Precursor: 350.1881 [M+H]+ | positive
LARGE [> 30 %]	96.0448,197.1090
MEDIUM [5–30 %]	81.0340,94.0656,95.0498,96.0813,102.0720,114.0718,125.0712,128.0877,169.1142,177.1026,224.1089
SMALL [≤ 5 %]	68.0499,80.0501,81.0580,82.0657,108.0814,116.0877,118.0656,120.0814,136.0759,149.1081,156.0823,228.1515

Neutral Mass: 349.1802
Candidate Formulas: C10H26ClF2N7O2 (+1.0 ppm), C18H24FN3O3 (+1.9 ppm), C17H29ClFNO3 (-3.4 ppm), C26H23N (-6.4 ppm), C13H27N5O4S (+7.0 ppm); 39 CHNOPSFCl formulas within 10 ppm
Formula: C18H24FN3O3
Rdbe: 8
Smiles: Cc1cc(CN2CC(F)CC2CN(C)C(=O)CCc2ccoc2)on1
Instrument: Bruker timsTOF Pro 2
Collision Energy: 40 eV
Ccs: 178.4
